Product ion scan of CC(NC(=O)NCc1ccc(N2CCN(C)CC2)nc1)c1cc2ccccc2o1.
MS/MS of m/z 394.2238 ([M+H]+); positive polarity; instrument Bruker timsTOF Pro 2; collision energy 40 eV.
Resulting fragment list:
above 30% of base peak: 176.083 [C9H10N3O+]
5-30%: 121.076 [C7H9N2+]	133.076 [C8H9N2+]	150.103 [C8H12N3+]	190.134 [C11H16N3+]	202.098 [C11H12N3O+]	337.166 [C19H21N4O2+]
below 5%: 84.081 [C5H10N+]	98.084 [C5H10N2+]	134.084 [C8H10N2+]	145.065 [C10H9O+]	147.092 [C9H11N2+]	161.108 [C10H13N2+]	178.135 [C10H16N3+]	233.140 [C12H17N4O+]
CCS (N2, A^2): 192.2
